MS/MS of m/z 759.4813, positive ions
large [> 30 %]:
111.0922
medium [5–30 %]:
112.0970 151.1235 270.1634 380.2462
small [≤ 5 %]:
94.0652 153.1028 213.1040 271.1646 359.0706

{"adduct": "[2M+H]+", "neutral_mass": "379.2372", "formula": "C22H29N5O", "precursor_ion": "C44H59N10O2+", "smiles": "CCC(NC(=O)N1CCCn2c(cc3ccccc32)C1)c1c(C)nn(C)c1C", "instrument": "Bruker timsTOF Pro 2", "collision_energy": "40 eV", "ccs": "267.4"}
